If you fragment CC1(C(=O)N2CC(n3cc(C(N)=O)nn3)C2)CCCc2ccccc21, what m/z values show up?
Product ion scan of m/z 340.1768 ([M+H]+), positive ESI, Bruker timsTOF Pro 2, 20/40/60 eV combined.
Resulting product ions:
91.055 = 9 (C7H7+) / 105.070 = 5 (C8H9+) / 115.055 = 3 (C9H7+) / 116.063 = 2 (C9H8+) / 117.070 = 16 (C9H9+) / 130.078 = 5 (C10H10+) / 143.086 = 3 (C11H11+) / 145.102 = 100 (C11H13+) / 168.089 = 4 (C6H10N5O+) / 284.176 = 2 / 340.177 = 4 (C18H22N5O2+)
